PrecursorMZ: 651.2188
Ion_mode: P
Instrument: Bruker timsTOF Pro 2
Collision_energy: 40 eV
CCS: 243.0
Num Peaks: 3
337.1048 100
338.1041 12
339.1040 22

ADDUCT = [2M+Na]+
FORMULA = C13H19ClN4O3
